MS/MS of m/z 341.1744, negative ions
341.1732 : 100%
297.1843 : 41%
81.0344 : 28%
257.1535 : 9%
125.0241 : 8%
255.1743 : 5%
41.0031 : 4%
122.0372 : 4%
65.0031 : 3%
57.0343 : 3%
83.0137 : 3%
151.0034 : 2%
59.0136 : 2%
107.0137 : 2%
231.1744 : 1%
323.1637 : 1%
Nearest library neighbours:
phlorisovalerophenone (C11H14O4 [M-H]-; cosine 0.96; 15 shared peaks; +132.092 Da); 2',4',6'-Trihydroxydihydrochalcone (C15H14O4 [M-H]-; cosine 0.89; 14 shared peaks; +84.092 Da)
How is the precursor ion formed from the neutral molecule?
[M-H]-
Candidate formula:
C21H26O4
Likely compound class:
Carbonyl compounds
Report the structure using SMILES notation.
O=C(CCCCCCCCc1ccccc1)c1c(O)cc(O)cc1O
Name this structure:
9-phenyl-1-(2,4,6-trihydroxyphenyl)nonan-1-one
MS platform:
Orbitrap ID-X
Which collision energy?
stepped or merged NCE 20/45/60
